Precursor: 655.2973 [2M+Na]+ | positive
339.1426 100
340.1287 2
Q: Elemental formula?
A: C16H20N4O3
Q: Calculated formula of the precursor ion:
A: C32H40N8NaO6+
Q: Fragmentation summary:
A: 339.1426 C16H20N4NaO3+
Q: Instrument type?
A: Bruker timsTOF Pro 2
Q: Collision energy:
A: 20 eV
Q: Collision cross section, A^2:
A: 243.1
